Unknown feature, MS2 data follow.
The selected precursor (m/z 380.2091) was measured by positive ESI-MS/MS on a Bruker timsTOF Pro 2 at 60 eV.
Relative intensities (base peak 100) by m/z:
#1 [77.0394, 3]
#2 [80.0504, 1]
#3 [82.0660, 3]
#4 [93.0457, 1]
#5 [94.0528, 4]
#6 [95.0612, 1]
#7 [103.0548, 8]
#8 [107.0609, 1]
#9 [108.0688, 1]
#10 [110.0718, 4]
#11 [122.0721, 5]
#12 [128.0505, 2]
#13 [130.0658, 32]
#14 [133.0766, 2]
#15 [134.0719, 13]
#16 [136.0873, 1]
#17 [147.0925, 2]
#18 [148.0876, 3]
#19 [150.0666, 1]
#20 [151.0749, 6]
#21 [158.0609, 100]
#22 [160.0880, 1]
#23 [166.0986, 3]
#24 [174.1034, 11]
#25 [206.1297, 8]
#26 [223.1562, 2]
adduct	[M+H]+
precursor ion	C21H26N5O2+
fragments	158.0609 C10H8NO+, 134.0719 C7H8N3+, 130.0658 C9H8N+
diagnostic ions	130.0658 = indolylmethyl (quinolinium), 77.0394 = phenyl
formula	C21H25N5O2
smiles	COC1CC(CNC(=O)c2c(C)[nH]c3ccccc23)N(c2cc(C)ncn2)C1
